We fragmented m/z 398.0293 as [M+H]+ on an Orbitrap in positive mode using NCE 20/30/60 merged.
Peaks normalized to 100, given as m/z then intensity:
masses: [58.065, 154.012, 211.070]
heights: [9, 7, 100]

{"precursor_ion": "C17H15Cl2FN3OS+", "formula": "C17H14Cl2FN3OS", "rdbe": "11", "groups": "urea; thioether; benzene ring; aryl fluoride; aryl chloride", "smiles": "c1(NC(=O)N2CC(C)SC2=Nc2ccc(F)cc2)ccc(Cl)c(Cl)c1", "name": "JR-AB2-011"}
